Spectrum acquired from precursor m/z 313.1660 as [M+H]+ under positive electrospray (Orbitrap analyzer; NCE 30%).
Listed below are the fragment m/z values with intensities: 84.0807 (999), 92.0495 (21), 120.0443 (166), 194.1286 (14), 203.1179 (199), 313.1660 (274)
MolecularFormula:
C17H20N4O2
What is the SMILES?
O=C(Cc1cccnc1)N1CCCCC1c1nc(C2CC2)no1
Identify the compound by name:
1-[2-(3-CYCLOPROPYL-1,2,4-OXADIAZOL-5-YL)PIPERIDIN-1-YL]-2-(PYRIDIN-3-YL)ETHAN-1-ONE
